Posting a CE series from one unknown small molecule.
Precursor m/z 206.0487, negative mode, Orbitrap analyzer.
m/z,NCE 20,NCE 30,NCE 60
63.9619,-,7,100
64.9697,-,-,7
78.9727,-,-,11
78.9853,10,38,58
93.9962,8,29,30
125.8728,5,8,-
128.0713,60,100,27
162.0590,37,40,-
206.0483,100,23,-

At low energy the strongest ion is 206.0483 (C7H12NO4S-), but at high energy 63.9619 (O2S-) outgrows it.
Question: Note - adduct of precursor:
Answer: [M-H]-
Question: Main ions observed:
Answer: 162.0590 C6H12NO2S-; 128.0713 C6H10NO2-; 93.9962 CH4NO2S-; 78.9853 CH3O2S-; 78.9727 HNO2S-; 63.9619 O2S-
Question: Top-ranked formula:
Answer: C7H13NO4S
Question: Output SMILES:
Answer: CS(=O)(=O)N1CCC(C(=O)O)CC1
